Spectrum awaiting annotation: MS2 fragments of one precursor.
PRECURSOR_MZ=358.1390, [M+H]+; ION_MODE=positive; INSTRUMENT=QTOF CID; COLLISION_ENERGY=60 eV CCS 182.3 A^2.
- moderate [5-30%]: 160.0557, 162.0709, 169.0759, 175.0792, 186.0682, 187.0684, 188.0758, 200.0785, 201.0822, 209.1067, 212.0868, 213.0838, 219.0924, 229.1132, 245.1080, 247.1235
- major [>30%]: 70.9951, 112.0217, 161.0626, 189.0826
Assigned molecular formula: C19H20FN3OS
Compound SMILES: Cc1cc(N2CCC(OCc3csc(C)n3)C2)c2cc(F)ccc2n1
Library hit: 6-fluoro-2-methyl-4-{3-[(2-methyl-1,3-thiazol-4-yl)methoxy]pyrrolidin-1-yl}quinoline
